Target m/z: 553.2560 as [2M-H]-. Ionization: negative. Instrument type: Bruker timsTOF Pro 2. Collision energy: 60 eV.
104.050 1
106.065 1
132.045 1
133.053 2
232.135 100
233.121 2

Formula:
C15H19NO4
Identify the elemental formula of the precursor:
C30H37N2O8-
Proposed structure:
O=C(O)Cc1ccc(NC(=O)CC2CCOCC2)cc1
Which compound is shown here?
2-{4-[2-(oxan-4-yl)acetamido]phenyl}acetic acid
